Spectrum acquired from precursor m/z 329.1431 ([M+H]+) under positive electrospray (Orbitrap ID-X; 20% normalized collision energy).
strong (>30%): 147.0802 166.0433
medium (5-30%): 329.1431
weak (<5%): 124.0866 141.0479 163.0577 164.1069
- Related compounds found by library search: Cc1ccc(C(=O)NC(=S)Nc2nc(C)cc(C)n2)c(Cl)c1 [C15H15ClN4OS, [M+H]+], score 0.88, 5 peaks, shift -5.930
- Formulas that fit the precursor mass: C17H20N4OS (+0.1 ppm), C15H22FN2O3P (+1.9 ppm), C10H17FN10S (+4.8 ppm); 25 CHNOPSFCl formulas within 5 ppm
- Neutral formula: C17H20N4OS
- Assigned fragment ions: 166.0433 C7H8N3S+; 164.1069 C10H14NO+; 147.0802 C10H11O+
- Compute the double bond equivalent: 10
- Proposed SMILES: O=C(NC(=S)Nc1nc(C)cc(C)n1)c1ccc(C(C)C)cc1
